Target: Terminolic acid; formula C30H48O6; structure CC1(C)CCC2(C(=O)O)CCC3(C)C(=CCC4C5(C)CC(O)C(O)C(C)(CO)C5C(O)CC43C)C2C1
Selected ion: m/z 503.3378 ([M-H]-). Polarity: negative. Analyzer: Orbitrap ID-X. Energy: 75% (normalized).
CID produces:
73.029 , 85 = C3H5O2-; 389.284 , 43 = C28H37O-; 391.298 , 29 = C28H39O-; 503.338 , 100 = C30H47O6-
